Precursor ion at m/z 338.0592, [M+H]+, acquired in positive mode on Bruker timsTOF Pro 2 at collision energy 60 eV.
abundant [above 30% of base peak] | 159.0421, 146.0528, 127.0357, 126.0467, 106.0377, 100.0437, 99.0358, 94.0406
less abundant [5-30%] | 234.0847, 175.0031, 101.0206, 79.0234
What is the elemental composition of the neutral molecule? C12H11F4N3O2S
Main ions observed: 146.0528 C5H6F2N3+, 127.0357 C7H5F2+, 126.0467 C5H5FN3+, 99.0358 C4H4FN2+
What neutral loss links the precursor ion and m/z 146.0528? C7H6F2O2S
Substructures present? sulfonamide; benzene ring; pyrazole; aryl fluoride
Known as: N-[3-(difluoromethyl)-1-methyl-1H-pyrazol-4-yl]-2,5-difluoro-4-methylbenzene-1-sulfonamide
Q: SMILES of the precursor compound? Cc1cc(F)c(S(=O)(=O)Nc2cn(C)nc2C(F)F)cc1F
